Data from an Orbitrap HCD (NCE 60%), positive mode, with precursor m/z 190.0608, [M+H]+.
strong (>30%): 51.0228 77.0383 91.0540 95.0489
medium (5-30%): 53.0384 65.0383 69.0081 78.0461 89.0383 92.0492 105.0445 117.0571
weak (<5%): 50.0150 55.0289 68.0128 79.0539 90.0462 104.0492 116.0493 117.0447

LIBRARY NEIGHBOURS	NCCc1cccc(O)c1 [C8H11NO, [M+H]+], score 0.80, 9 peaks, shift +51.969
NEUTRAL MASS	189.0538
CANDIDATE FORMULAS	C9H7N3O2 (-1.6 ppm), C6H11ClF3N (+1.6 ppm)
FORMULA	C9H7N3O2
DIAGNOSTIC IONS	77.0383 = phenyl
SMILES	O=C(O)c1cnnn1-c1ccccc1
